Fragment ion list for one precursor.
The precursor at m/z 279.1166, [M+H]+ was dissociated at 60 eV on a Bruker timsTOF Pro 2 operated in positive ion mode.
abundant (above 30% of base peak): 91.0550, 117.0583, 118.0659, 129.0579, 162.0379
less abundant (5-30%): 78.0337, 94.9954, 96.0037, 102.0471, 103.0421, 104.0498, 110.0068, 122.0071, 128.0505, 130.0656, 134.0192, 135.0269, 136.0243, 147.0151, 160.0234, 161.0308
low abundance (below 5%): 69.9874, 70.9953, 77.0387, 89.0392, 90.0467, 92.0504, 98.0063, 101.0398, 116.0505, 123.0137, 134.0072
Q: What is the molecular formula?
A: C14H18N2O2S
Q: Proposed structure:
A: Cc1cc(C(=O)NC(C)CCO)c(-n2cccc2)s1
